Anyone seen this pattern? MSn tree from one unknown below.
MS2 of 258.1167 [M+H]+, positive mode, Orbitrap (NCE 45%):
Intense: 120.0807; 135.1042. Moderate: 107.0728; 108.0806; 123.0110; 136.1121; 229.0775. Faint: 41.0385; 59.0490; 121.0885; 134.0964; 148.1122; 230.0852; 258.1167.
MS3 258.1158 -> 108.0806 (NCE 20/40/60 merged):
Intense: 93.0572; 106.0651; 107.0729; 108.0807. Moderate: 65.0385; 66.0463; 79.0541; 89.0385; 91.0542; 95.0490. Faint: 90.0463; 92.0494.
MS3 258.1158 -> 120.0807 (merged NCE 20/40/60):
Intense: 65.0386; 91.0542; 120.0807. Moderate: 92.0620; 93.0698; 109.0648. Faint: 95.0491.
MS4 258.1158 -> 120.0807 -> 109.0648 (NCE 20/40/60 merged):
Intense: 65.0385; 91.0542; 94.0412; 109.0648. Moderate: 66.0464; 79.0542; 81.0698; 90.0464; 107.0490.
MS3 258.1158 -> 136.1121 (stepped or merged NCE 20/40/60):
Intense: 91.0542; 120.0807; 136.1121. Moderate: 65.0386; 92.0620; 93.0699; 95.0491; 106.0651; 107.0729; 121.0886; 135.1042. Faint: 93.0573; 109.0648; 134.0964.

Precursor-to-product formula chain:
C12H20NO3S+ -(C5H10O3S)-> C7H10N+
C12H20NO3S+ -(C4H10O3S)-> C8H10N+
C12H20NO3S+ -(C3H6O3S)-> C9H14N+
What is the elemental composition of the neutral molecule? C12H19NO3S
Identify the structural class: Benzene and substituted derivatives / Toluenes
Which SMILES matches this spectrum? CCN(CCCS(=O)(=O)O)c1cccc(C)c1
